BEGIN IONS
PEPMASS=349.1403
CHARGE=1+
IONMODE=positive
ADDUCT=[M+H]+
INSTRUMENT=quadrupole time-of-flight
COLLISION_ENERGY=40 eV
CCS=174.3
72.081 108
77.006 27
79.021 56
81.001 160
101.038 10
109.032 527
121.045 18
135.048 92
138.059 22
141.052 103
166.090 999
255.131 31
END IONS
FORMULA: C15H22F2N2O3S
SMILES: O=S(=O)(CC)CC(C)N(C)C(=O)NCCc1ccc(F)cc1F
NAME: 1-[2-(2,4-difluorophenyl)ethyl]-3-[1-(ethanesulfonyl)propan-2-yl]-3-methylurea
